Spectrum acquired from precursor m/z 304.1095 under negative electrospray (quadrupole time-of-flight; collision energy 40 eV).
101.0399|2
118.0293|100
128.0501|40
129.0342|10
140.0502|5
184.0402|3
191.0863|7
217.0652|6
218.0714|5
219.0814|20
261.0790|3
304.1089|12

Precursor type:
[M-H]-
Suggest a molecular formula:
C18H15N3O2
Predicted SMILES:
CN1C(=O)c2[nH]nc(-c3ccccc3O)c2C1c1ccccc1
